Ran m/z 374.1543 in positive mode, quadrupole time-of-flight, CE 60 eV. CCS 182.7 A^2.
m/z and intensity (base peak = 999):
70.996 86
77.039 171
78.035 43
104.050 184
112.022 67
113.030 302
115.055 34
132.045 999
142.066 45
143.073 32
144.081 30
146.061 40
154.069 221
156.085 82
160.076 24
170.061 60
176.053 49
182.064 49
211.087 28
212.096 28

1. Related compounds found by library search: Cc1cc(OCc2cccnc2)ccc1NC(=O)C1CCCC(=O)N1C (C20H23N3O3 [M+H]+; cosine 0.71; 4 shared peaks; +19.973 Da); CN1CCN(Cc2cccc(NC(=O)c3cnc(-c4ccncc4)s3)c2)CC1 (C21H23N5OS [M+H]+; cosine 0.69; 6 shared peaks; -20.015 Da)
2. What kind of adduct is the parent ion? [M+H]+
3. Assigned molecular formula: C19H23N3O3S
4. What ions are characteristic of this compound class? 77.039 = phenyl
5. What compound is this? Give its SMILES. CCCCc1nc(C)c(C(=O)Nc2cccc(CN3CCOC3=O)c2)s1
